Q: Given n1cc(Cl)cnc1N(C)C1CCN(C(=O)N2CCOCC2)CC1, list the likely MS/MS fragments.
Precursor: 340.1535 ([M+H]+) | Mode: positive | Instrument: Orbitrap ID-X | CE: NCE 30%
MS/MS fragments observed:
110.0599:999[C6H8NO+] 253.0850:687[C11H14ClN4O+] 197.1284:645[C10H17N2O2+] 114.0548:525[C5H8NO2+] 143.0815:126[C6H11N2O2+] 67.0541:74[C5H7+] 144.0322:53[C5H7ClN3+] 133.0759:49[C8H9N2+] 225.0541:29[C9H10ClN4O+] 191.0612:21
